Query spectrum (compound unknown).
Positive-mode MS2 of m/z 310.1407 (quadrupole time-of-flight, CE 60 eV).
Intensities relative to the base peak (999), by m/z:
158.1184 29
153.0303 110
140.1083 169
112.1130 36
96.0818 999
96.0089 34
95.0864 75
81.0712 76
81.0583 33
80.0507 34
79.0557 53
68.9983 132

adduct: [M+H]+
formula: C14H19N3O5
rdbe: 7
groups: carboxylic acid, amide, piperidine, pyrimidine
smiles: Cn1c(=O)[nH]cc(C(=O)N2CCCC(CCC(=O)O)C2)c1=O
name: 3-[1-(3-methyl-2,4-dioxo-1,2,3,4-tetrahydropyrimidine-5-carbonyl)piperidin-3-yl]propanoic acid
